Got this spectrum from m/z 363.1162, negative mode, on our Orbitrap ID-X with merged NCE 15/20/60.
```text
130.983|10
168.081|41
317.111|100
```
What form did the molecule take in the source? [M+HCOO]-
State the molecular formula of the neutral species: C20H18N2S
Peak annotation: 317.111 C20H17N2S-, 168.081 C12H10N-, 130.983 C7HNS-
Key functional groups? aniline nitrogen, benzene ring
Resolved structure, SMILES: c1ccccc1CNC(=S)Nc1ccc(-c2ccccc2)cc1
